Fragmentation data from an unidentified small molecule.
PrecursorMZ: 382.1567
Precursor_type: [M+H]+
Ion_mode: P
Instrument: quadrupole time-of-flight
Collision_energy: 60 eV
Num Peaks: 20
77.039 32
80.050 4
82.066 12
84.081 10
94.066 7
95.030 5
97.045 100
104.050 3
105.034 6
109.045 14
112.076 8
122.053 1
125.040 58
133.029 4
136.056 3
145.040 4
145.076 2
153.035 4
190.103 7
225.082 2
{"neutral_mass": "381.1489", "precursor_ion": "C21H21FN3O3+", "fragments": "125.040 C7H6FO+; 109.045 C7H6F+; 97.045 C6H6F+; 82.066 C5H8N+; 77.039 C6H5+", "diagnostic_ions": "109.045 = fluorobenzyl, 84.081 = tetrahydropyridinium (piperidine type), 77.039 = phenyl", "formula": "C21H20FN3O3", "rdbe": "13", "groups": "carboxylic acid, tertiary amine, benzene ring, piperidine, aryl fluoride", "name": "2-(2-fluorophenyl)-2-[4-(3-phenyl-1,2,4-oxadiazol-5-yl)piperidin-1-yl]acetic acid", "smiles": "O=C(O)C(c1ccccc1F)N1CCC(c2nc(-c3ccccc3)no2)CC1"}
